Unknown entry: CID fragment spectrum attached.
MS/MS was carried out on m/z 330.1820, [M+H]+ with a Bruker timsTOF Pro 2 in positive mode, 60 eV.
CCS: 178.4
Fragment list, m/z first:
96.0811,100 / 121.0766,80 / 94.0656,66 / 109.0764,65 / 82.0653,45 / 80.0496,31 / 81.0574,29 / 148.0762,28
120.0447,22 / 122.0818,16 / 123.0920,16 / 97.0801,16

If [M+H]+ is correct, the neutral compound is 330.1820 - 1.0073 = 329.1747 Da.
The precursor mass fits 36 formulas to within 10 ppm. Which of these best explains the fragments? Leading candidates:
C15H24FN3O4 -1.1 ppm, 97%
C18H23N3O3 +2.4 ppm, 97%
C15H27N3O3S -7.9 ppm, 97%
Parsimony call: C18H23N3O3 (+2.4 ppm, RDBE 9) beats C15H24FN3O4, which covers the fragments equally but needs more heteroatom kinds.
Diagnostic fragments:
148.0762 C9H10NO+, loss of C9H14N2O2
121.0766 C7H9N2+, loss of C11H15NO3
120.0447 C7H6NO+, loss of C11H18N2O2
109.0764 C6H9N2+, loss of C12H15NO3
94.0656 C6H8N+, loss of C12H16N2O3
81.0574 C5H7N+, loss of C13H17N2O3
80.0496 C5H6N+, loss of C13H18N2O3
Rough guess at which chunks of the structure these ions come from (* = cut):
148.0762 *CN1CCOc2ccccc21
Verdict: COC(=O)CCn1nc(C)c(CN2CCOc3ccccc32)c1C (formula C18H23N3O3).
